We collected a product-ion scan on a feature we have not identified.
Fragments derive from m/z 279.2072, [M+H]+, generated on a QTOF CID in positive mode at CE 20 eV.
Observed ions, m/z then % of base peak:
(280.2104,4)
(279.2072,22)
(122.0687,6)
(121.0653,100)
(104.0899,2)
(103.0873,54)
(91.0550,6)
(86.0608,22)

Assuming [M+H]+, what neutral mass results? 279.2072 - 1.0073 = 278.1999 Da.
10 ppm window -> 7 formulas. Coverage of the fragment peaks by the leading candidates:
C9H26N8S -0.7 ppm, 39%
C16H26N2O2 +1.8 ppm, 94%
C13H27FN2O3 -2.3 ppm, 42%
C11H27ClN6 +4.9 ppm, 91%
C9H23FN8O +7.3 ppm, 39%
Fragment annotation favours C16H26N2O2, with a +1.8 ppm error and RDBE of 5.
Annotated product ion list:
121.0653 C8H9O+, loss of C8H18N2O
103.0873 C4H11N2O+, loss of C12H16O
91.0550 C7H7+, loss of C9H20N2O2; benzyl/tropylium
86.0608 C4H8NO+, loss of C12H19NO
Annotation: CCN(C)C(=O)NC(Cc1ccccc1OC)C(C)C, C16H26N2O2
